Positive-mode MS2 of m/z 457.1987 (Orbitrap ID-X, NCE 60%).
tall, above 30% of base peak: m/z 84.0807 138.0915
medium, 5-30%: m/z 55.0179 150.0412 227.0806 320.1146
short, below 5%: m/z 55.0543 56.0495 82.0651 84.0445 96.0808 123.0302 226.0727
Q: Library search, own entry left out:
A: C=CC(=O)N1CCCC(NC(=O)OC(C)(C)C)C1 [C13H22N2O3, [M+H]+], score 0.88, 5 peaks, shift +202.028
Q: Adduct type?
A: [M+H]+
Q: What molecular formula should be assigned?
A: C25H24N6O3
Q: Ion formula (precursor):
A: C25H25N6O3+
Q: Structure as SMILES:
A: C=CC(=O)N1CCCC(n2c(=O)n(-c3ccc(Oc4ccccc4)cc3)c3c(N)ncnc32)C1
